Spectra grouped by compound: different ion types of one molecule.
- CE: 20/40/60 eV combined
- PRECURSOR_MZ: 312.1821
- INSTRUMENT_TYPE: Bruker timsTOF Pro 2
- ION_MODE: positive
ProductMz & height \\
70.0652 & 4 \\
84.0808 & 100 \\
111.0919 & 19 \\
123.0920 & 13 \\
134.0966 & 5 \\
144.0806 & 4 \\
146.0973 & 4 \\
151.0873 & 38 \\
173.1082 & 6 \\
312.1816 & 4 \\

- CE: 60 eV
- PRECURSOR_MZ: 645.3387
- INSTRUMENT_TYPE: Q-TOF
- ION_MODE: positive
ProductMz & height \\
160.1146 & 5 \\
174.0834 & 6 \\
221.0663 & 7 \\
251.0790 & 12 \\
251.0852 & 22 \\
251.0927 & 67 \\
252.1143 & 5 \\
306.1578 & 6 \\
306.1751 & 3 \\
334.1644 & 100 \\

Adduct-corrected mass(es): 311.1748 from 312.1821 as [M+H]+; 311.1747 from 645.3387 as [2M+Na]+.
formula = C17H21N5O
fragments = from the [2M+Na]+ precursor, 334.1644 C17H21N5NaO+, 252.1143 C15H14N3O+, 251.0927 C14H11N4O+
smiles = Cc1ccc2c(c1)CCN2C(=O)c1cn(CC2CCCN2)nn1
